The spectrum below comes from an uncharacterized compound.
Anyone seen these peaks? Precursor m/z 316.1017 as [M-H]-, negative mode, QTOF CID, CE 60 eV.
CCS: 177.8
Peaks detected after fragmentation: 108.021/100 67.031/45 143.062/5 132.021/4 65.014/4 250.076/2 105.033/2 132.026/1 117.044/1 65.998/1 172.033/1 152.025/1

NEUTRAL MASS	317.1088
PRECURSOR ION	C15H12F2N5O-
FRAGMENTS	132.021 C6H2N3O-; 108.021 C4H2N3O-; 65.014 C3HN2-
FORMULA	C15H13F2N5O
RDBE	11
GROUPS	amide; benzene ring; pyrazole
SMILES	n1(CC(F)F)ccc(NC(=O)c2cccc(-n3cccn3)c2)n1
NAME	N-[1-(2,2-difluoroethyl)-1H-pyrazol-3-yl]-3-(1H-pyrazol-1-yl)benzamide
